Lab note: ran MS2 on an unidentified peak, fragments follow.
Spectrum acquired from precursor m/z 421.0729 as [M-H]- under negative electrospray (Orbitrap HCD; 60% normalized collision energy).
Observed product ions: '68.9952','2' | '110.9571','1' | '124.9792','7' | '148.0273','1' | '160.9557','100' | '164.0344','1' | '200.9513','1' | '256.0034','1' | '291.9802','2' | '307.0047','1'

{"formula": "C20H20Cl2N2O4", "smiles": "c1cc(OCC(=O)Nc2ccc3c(c2)OCC(C)(C)C(=O)N3C)c(Cl)cc1Cl"}
